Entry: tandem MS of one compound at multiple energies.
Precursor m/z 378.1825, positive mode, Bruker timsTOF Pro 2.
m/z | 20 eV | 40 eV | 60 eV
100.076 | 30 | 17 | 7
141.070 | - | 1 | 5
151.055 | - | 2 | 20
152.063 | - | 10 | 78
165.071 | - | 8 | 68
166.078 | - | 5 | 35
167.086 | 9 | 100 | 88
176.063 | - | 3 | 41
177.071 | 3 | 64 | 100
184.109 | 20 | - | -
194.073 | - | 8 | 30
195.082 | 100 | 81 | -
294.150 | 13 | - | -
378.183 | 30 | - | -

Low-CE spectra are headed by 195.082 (C14H11O+); high-CE spectra are headed by 177.071 (C14H9+).
{"adduct": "[M+H]+", "fragments": "294.150 C19H20NO2+; 195.082 C14H11O+; 184.109 C8H14N3O2+; 177.071 C14H9+; 176.063 C14H8+; 167.086 C13H11+; 166.078 C13H10+; 165.071 C13H9+", "formula": "C22H23N3O3", "smiles": "COC1CC(c2nnc(C)o2)N(C(=O)C2CC2c2ccc3ccccc3c2)C1"}
